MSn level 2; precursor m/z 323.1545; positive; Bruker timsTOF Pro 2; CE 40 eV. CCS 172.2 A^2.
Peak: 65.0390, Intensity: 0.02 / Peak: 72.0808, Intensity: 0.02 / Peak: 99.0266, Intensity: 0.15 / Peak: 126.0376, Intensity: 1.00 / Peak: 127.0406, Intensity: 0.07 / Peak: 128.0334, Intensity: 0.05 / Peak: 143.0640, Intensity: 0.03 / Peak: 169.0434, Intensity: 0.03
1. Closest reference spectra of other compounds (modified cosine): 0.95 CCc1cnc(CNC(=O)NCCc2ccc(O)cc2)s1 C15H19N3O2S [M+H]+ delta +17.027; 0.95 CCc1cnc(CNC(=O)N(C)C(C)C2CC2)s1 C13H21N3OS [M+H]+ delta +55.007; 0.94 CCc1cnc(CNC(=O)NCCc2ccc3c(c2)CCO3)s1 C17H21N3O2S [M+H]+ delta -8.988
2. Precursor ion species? [M+H]+
3. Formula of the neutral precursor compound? C15H22N4O2S
4. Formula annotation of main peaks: 126.0376 C6H8NS+
5. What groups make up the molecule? lactam, urea, thiazole
6. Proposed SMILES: C(NC(=O)NCc1ncc(CC)s1)C1CC(=O)N(C2CC2)C1
